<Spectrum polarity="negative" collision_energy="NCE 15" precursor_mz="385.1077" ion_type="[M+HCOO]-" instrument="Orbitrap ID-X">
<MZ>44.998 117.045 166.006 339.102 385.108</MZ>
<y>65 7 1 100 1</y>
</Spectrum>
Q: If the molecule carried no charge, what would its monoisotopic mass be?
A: 340.1091
Q: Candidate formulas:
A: C13H14F2N6O3 (-0.1 ppm), C18H17ClN4O (+1.2 ppm), C10H20F4N2O4S (+4.4 ppm); 43 CHNOPSFCl formulas within 5 ppm
Q: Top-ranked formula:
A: C18H17ClN4O
Q: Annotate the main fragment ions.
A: 339.102 C18H16ClN4O-, 117.045 C7H5N2-
Q: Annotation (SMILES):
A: O=C(NCc1ccc(Cl)cc1)N1CC(n2cnc3ccccc32)C1
